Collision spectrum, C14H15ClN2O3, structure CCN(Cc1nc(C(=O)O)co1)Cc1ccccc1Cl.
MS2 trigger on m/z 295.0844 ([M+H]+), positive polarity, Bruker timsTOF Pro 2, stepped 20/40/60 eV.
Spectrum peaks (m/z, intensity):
mz,intensity
89.0386,8
90.0460,2
98.9999,3
125.0156,100
182.0734,59
295.0842,2
